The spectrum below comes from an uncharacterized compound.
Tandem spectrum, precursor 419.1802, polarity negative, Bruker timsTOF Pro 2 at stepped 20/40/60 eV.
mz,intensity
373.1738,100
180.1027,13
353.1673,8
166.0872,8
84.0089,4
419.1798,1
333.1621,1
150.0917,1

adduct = [M+HCOO]-
precursor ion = C19H26F3N2O5-
formula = C18H25F3N2O3
groups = amide; imide; trifluoromethyl
smiles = O=C(CN1C(=O)CC2(CCCCC2)C1=O)NC1CCCC(C(F)(F)F)C1
